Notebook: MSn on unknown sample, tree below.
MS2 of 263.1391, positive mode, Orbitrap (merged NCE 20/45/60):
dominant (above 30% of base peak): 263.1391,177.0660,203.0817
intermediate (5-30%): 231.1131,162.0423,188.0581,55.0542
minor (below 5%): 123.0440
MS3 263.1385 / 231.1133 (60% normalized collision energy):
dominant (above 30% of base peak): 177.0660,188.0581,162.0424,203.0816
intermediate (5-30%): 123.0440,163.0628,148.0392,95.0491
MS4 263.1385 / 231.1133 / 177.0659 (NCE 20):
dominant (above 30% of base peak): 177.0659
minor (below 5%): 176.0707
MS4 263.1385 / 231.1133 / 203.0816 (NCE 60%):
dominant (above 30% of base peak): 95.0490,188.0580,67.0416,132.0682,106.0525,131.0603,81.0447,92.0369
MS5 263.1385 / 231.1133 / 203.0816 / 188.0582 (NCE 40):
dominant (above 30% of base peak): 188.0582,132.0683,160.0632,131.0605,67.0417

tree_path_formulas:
C14H19N2O3+, minus CH4O gives C13H15N2O2+, minus C4H6 gives C9H9N2O2+
C14H19N2O3+, minus CH4O gives C13H15N2O2+, minus C2H4 gives C11H11N2O2+, minus CH3 gives C10H8N2O2+
Q: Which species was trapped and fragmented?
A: [M+H]+
Q: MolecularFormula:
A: C14H18N2O3
Q: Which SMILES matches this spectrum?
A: COc1ccc2oc(N3CCC(OC)CC3)nc2c1
Q: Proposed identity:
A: 5-methoxy-2-(4-methoxypiperidin-1-yl)-1,3-benzoxazole
